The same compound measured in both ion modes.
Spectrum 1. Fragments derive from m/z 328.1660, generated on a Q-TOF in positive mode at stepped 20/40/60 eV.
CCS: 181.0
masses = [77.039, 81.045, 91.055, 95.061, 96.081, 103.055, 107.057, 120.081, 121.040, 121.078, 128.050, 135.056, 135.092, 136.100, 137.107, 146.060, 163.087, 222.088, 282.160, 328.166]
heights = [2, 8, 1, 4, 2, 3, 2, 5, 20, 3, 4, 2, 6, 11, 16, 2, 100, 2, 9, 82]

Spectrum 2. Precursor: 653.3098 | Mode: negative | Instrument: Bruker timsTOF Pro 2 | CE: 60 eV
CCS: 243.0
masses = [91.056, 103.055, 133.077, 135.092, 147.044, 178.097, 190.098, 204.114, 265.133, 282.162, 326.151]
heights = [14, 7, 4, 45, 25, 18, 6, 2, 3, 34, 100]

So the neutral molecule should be 327.1587 from 328.1660 as [M+H]+; 327.1585 from 653.3098 as [2M-H]-.
formula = C18H21N3O3
fragments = from the [M+H]+ precursor, 282.160 C17H20N3O+; 163.087 C9H11N2O+; 137.107 C8H13N2+; 136.100 C8H12N2+; 121.040 C6H5N2O+
smiles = CC1CCn2ncc(C(=O)NC(Cc3ccccc3)C(=O)O)c2C1
